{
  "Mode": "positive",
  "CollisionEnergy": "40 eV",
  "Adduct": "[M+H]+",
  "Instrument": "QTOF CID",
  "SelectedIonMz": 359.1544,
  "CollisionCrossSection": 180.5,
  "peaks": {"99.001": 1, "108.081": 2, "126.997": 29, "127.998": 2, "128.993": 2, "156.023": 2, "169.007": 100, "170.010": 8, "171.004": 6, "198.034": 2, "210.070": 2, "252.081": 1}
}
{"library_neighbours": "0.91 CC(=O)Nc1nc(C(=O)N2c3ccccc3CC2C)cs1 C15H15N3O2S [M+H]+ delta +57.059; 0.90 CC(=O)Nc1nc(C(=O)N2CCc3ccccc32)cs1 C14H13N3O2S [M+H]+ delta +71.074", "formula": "C18H22N4O2S", "groups": "amide, aniline nitrogen, benzene ring, piperidine, thiazole", "smiles": "CC(=O)Nc1nc(C(=O)N2CCC(N(C)c3ccccc3)CC2)cs1", "name": "N-(4-{4-[methyl(phenyl)amino]piperidine-1-carbonyl}-1,3-thiazol-2-yl)acetamide"}
